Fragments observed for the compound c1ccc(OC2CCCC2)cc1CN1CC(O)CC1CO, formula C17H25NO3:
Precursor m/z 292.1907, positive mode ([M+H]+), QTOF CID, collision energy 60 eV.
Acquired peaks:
mzs = np.array([77.039,79.054,107.049])
intensities = np.array([67,19,100])
annotation = ["C6H5+","C6H7+","C7H7O+"]
Collision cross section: 176.3
